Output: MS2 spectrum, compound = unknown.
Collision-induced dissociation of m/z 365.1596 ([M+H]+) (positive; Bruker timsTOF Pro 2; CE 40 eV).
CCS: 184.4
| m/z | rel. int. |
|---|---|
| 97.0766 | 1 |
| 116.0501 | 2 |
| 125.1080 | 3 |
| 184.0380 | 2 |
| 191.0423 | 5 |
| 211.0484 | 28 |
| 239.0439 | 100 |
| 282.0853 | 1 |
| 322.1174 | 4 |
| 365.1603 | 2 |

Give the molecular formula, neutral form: C18H19F3N4O
What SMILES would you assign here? O=C(c1cccc(-n2nccc2C(F)(F)F)c1)N1CCN2CCCC2C1
